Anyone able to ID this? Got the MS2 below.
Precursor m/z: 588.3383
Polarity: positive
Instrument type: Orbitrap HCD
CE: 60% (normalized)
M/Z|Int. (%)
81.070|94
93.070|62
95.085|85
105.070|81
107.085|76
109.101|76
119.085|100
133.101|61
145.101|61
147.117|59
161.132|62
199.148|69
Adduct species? [M+NH4]+
What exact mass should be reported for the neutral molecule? 570.3040
What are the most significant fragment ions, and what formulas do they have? 119.085 C9H11+, 95.085 C7H11+, 81.070 C6H9+
Single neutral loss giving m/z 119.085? C20H39NO11
What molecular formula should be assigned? C29H46O11
Predicted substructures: carboxylic acid, ester, alcohol, glycoside
Q: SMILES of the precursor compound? C=C1C(OC2OC(CO)C(O)C(O)C2O)CC2C(C)(C)C(O)CCC2(C)C1CCC(C)=CCOC(=O)CC(=O)O
